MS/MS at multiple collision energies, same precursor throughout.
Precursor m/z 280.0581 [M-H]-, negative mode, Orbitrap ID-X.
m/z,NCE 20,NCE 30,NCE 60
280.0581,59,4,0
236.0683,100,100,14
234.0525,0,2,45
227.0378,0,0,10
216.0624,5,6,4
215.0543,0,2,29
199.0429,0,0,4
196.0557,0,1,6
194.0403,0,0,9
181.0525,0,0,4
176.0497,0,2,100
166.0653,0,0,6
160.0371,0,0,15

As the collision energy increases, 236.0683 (C13H9F3N-) gives way to 176.0497 (C13H6N-) as the dominant ion.
Give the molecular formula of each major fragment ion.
236.0683 C13H9F3N-; 234.0525 C13H7F3N-; 215.0543 C13H7F2N-; 176.0497 C13H6N-; 160.0371 C7H5F3N-
What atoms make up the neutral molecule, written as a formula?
C14H10F3NO2
What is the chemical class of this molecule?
Benzene and substituted derivatives / Benzoic acids and derivatives
Assigned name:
flufenamic acid
SMILES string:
O=C(O)c1ccccc1Nc1cccc(C(F)(F)F)c1
